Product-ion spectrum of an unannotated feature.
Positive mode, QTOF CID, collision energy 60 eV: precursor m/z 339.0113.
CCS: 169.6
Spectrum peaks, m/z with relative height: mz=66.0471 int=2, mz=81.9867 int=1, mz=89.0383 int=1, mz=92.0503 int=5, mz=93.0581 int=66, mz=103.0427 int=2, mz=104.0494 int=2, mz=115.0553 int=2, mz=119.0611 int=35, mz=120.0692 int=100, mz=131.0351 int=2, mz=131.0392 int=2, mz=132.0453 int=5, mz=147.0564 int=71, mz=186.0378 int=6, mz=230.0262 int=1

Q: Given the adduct [M+H]+, what is the neutral mass? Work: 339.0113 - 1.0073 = 338.0040 Da.
125 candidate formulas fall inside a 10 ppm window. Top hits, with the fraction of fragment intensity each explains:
C10H11FN2O6S2 -0.7 ppm, 100%
C12H10Cl2F2N2O3 +1.1 ppm, 100%
C15H12Cl2N2OS -2.1 ppm, 100%
C13H10N2O5S2 +2.7 ppm, 100%
Candidate C13H10N2O5S2 preferred (+2.7 ppm, RDBE 10); candidates such as C10H11FN2O6S2 achieve the same coverage only with more heteroatom kinds.
Main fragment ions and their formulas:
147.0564 C8H7N2O+, loss of C5H4O4S2
132.0453 C8H6NO+, loss of C5H5NO4S2
120.0692 C7H8N2+, loss of C6H3O5S2
119.0611 C7H7N2+, loss of C6H4O5S2
93.0581 C6H7N+, loss of C7H4NO5S2
The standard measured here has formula C13H10N2O5S2 and structure S(=O)(=O)(Nc1cccc2c1C(=O)NC2)c1csc(C(=O)O)c1.
